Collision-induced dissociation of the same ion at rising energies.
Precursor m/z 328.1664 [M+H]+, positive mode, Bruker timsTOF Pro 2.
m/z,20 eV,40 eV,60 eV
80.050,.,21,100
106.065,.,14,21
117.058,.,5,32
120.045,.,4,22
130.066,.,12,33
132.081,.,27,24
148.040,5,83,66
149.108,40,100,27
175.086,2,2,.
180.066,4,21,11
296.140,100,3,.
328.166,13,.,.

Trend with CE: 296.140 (C17H18N3O2+) dominant early, 80.050 (C5H6N+) dominant late.
Question: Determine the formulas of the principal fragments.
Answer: 296.140 C17H18N3O2+, 180.066 C9H10NO3+, 149.108 C9H13N2+, 148.040 C8H6NO2+, 132.081 C9H10N+, 130.066 C9H8N+, 120.045 C7H6NO+, 117.058 C8H7N+
Question: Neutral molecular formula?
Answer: C18H21N3O3
Question: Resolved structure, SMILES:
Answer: [nH]1c(C)c(C(=O)OC)c(C)c1C(=O)N1CCCC1c1cccnc1
